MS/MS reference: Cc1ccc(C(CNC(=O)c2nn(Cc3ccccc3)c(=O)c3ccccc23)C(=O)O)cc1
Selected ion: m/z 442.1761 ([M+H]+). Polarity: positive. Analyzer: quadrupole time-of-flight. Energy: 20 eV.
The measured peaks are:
{"x": [91.0551,117.0707,145.0657,163.0759,263.0827,281.0921,292.1088,378.1599,396.1712,424.1662,442.1763],
 "relInt": [5,18,15,3,41,3,85,2,100,28,35],
 "ann": ["C7H7+","C9H9+","C10H9O+","C10H11O2+","C16H11N2O2+","","C17H14N3O2+","C25H20N3O+","C25H22N3O2+","C26H22N3O3+","C26H24N3O4+"]}
CCS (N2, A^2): 201.2
